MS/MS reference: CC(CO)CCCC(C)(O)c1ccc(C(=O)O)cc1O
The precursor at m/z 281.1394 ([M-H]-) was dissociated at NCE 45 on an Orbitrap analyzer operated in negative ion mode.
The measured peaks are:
93.034:100[C6H5O-] 137.024:20[C7H5O3-] 179.035:4[C9H7O4-]
